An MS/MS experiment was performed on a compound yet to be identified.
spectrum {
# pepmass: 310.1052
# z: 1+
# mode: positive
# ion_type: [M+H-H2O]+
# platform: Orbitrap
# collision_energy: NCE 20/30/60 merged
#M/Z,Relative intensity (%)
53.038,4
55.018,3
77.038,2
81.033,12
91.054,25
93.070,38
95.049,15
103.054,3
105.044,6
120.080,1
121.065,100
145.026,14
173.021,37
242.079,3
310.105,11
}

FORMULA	C16H16F3NO3
SMILES	N(CC(C)(O)Cc1ccco1)C(=O)c1ccccc1C(F)(F)F
